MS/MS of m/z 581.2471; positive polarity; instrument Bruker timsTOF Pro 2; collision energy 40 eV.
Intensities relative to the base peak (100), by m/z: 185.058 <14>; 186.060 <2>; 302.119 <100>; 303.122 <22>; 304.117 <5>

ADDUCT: [2M+Na]+
FORMULA: C15H21NO2S
GROUPS: amide; phenol; thioether; benzene ring
SMILES: CC(C)c1ccc(O)c(C(=O)N2CCCSCC2)c1
